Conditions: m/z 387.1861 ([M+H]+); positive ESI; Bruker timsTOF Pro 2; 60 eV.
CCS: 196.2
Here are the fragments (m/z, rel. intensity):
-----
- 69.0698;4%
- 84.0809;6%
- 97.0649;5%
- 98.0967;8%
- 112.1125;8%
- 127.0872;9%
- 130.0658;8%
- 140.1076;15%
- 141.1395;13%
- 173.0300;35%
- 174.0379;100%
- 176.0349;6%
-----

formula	C20H26N4O2S
smiles	CCCC1(C)C(=O)NCCN1CC(=O)NC(c1ccccc1)c1nccs1
